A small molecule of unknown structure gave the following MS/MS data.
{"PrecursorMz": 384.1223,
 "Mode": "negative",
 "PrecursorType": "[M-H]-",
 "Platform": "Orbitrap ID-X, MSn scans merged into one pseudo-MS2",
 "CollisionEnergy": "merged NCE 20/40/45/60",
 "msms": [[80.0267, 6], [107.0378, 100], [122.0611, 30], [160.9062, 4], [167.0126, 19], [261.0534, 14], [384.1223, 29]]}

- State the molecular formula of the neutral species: C19H20ClN5O2
- Detected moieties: amide; methoxy; benzene ring; pyridine; piperidine; aryl chloride
- Enter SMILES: COc1cccc(NC(=O)C2CCN(c3nnc4c(Cl)cccn34)CC2)c1
- Which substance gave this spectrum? 1-{8-CHLORO-[1,2,4]TRIAZOLO[4,3-A]PYRIDIN-3-YL}-N-(3-METHOXYPHENYL)PIPERIDINE-4-CARBOXAMIDE
